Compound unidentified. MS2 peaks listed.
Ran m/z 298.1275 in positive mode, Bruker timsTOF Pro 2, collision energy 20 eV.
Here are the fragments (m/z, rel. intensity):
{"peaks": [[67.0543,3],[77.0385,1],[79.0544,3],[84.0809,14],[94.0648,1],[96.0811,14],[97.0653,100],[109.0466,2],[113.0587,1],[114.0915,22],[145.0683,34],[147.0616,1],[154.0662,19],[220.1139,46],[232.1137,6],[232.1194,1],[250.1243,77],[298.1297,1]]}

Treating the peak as [M+H]+ leaves a neutral of 298.1275 - 1.0073 = 297.1202 Da.
There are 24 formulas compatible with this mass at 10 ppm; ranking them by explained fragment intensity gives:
C15H20FNO2S +1.2 ppm, 100%
C8H17F2N7OS +6.4 ppm, 100%
C15H17F2NO3 +8.7 ppm, 100%
C10H21ClFN5S +4.0 ppm, 99%
C18H19NOS +5.0 ppm, 99%
Both C15H20FNO2S and C15H17F2NO3 annotate the same product ions, yet the formula is C15H20FNO2S (+1.2 ppm, RDBE 6).
Can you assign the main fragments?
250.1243 C14H17FNO2+, loss of methanethiol (CH4S)
220.1139 C13H15FNO+, loss of C2H6OS
154.0662 C8H9FNO+, loss of C7H12OS
145.0683 C7H13OS+, loss of C8H8FNO
114.0915 C6H12NO+, loss of C9H9FOS
97.0653 C6H9O+, loss of C9H12FNOS
96.0811 C6H10N+, loss of C9H11FO2S
Parts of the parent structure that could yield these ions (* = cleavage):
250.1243 *C1(CNC(=O)Cc2ccccc2F)CCOCC1
154.0662 *NC(=O)Cc1ccccc1F
145.0683 *CC1(SC)CCOCC1
114.0915 *NCC1(*)CCOCC1
It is 2-(2-fluorophenyl)-N-{[4-(methylsulfanyl)oxan-4-yl]methyl}acetamide, C15H20FNO2S; SMILES string CSC1(CNC(=O)Cc2ccccc2F)CCOCC1.
